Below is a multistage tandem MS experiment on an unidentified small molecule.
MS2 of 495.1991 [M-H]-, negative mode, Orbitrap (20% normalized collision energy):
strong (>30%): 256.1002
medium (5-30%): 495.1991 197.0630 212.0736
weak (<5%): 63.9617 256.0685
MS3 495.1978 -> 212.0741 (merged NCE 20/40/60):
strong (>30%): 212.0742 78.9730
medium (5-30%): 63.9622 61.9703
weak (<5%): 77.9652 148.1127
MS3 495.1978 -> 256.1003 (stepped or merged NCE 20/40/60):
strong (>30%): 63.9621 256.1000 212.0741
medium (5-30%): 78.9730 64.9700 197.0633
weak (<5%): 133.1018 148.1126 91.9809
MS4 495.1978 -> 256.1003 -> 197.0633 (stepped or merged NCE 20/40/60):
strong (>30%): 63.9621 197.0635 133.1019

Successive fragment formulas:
C24H35N2O5S2- -(C14H21NO3S)-> C10H14NO2S-
C24H35N2O5S2- -(C12H17NO2S)-> C12H18NO3S- -(C2H5NO)-> C10H13O2S-
- What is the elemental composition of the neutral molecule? C24H36N2O5S2
- Canonical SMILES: Cc1cc(C)c(C)c(S(=O)(=O)NCCN(CCO)S(=O)(=O)c2c(C)c(C)cc(C)c2C)c1C
